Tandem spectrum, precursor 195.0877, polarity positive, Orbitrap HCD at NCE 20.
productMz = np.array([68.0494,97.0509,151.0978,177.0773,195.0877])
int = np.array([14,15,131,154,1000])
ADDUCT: [M+H]+
FORMULA: C8H10N4O2
PRECURSOR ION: C8H11N4O2+
NEUTRAL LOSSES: H2O (water) to 177.0773, CO2 (carbon dioxide) to 151.0978
RDBE: 6
SMILES: CC1=C(C(=O)O)Cn2ncnc2N1C
